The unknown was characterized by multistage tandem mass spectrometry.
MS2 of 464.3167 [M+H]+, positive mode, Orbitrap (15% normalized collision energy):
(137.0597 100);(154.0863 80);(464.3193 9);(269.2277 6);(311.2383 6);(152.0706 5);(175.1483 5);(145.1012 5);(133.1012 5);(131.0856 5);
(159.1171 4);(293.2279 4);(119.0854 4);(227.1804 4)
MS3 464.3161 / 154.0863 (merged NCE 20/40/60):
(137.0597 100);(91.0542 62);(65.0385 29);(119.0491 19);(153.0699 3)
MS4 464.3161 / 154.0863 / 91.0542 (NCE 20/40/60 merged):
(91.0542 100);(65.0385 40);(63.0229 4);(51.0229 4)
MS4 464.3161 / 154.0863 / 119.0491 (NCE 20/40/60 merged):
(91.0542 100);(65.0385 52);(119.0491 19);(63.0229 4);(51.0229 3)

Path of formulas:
C30H42NO3+, minus C22H30O gives C8H12NO2+, minus CH5NO2 gives C7H7+
C30H42NO3+, minus C22H30O gives C8H12NO2+, minus H5NO gives C8H7O+
- MolecularFormula: C30H41NO3
- 2D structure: CCC=CCC=CCC=CCC=CCC=CCC=CCCC(=O)NCCc1ccc(O)c(O)c1
- Common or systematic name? dopamine-C22:6
